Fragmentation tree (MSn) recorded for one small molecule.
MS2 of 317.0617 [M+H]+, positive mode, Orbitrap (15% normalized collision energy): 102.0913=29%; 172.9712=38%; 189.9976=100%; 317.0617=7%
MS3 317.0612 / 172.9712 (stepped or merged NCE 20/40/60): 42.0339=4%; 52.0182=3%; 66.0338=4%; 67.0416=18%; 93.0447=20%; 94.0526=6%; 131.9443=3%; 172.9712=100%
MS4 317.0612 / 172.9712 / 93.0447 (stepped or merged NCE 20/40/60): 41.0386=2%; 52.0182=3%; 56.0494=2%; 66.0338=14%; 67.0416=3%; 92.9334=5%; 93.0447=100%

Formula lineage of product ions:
C11H18BrN4O2+, minus C6H12N2O2 gives C5H6BrN2+, minus BrH gives C5H5N2+
FORMULA	C11H17BrN4O2
SMILES	Cn1cc(Br)c(CNC(=O)NC2CCCOC2)n1
